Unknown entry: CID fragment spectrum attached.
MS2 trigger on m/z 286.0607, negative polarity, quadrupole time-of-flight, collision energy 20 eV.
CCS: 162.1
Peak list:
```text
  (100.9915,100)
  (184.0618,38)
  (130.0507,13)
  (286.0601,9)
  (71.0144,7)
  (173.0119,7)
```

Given [M-H]-, one obtains M = 286.0607 + 1.0073 = 287.0680 Da.
Of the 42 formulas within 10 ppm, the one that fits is C11H14ClN3O4 (+2.4 ppm, RDBE 6).
MS2 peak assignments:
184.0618 C8H10NO4-, loss of C3H3ClN2
130.0507 C5H8NO3-, loss of C6H5ClN2O
100.9915 C3H2ClN2-, loss of C8H11NO4
71.0144 C3H3O2-, loss of C8H10ClN3O2
Annotation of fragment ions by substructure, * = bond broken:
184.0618 *CCC(=O)N1CCOCC1C(=O)O
130.0507 *N1CCOCC1C(=O)O
100.9915 *n1cc(Cl)cn1
71.0144 *CC(*)C(=O)O
Identification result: 4-[3-(4-chloro-1H-pyrazol-1-yl)propanoyl]morpholine-3-carboxylic acid (C11H14ClN3O4) with SMILES C1COCC(C(=O)O)N1C(=O)CCn1cc(Cl)cn1.
